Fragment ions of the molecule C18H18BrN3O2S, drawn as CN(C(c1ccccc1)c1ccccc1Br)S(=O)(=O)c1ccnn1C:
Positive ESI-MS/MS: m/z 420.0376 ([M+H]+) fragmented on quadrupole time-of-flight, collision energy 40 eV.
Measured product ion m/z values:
81.045: 25 | 82.053: 71 | 147.023: 32 | 165.070: 227 | 166.078: 999 | 174.033: 220 | 244.996: 478
